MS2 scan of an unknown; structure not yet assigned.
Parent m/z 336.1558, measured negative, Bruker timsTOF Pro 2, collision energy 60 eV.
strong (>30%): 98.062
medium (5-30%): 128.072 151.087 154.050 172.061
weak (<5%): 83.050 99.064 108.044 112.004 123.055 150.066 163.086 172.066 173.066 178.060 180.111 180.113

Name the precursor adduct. [M-H]-
Write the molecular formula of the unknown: C16H23N3O5
Contained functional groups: carboxylic acid, amide
Suggested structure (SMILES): CCc1n[nH]c(=O)c(CNC(=O)C2CC(C)C(C(=O)O)O2)c1CC
